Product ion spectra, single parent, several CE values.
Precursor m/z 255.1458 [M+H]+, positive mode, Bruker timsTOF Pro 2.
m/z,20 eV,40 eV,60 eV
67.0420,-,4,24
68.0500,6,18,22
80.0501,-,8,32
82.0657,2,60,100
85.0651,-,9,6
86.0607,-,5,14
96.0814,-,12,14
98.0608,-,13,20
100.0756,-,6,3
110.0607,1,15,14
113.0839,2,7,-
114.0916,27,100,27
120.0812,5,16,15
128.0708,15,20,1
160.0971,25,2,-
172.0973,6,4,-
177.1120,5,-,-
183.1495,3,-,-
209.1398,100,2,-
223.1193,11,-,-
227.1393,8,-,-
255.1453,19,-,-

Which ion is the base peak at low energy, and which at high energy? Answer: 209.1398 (C10H17N4O+) and 82.0657 (C5H8N+), respectively.
What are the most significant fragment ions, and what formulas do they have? 223.1193 C10H15N4O2+; 209.1398 C10H17N4O+; 160.0971 C7H14NO3+; 128.0708 C6H10NO2+; 114.0916 C6H12NO+; 110.0607 C6H8NO+; 98.0608 C5H8NO+; 96.0814 C6H10N+
Formula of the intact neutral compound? C11H18N4O3
SMILES: COCC1(C(=O)O)CCCN1Cc1cn(C)nn1
